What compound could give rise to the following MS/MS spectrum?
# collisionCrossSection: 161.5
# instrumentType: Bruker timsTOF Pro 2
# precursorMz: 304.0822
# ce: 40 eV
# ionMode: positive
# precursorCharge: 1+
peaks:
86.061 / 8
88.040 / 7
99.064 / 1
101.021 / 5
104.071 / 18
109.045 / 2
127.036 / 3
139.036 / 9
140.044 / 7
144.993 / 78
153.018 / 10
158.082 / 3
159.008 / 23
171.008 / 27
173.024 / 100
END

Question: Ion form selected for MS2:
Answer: [M+H]+
Question: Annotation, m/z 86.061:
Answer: C4H8NO+
Question: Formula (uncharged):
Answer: C13H15F2NO3S
Question: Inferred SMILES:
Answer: CN(CCC(=O)O)C(=O)CCSc1cc(F)ccc1F
